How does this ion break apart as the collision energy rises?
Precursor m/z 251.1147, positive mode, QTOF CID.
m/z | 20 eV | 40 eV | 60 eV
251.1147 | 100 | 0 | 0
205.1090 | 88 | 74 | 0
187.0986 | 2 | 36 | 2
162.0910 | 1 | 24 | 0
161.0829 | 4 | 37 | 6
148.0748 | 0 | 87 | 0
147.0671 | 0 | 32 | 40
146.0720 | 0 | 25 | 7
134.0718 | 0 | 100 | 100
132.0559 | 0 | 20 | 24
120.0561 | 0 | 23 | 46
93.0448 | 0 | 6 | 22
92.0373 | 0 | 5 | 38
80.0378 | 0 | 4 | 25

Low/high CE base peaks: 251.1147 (C11H15N4O3+) / 134.0718 (C7H8N3+).
{"adduct": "[M+H]+", "formula": "C11H14N4O3", "smiles": "C(C)(O)(CNc1nccn2nc(C)cc12)C(=O)O", "name": "2-hydroxy-2-methyl-3-({2-methylpyrazolo[1,5-a]pyrazin-4-yl}amino)propanoic acid"}
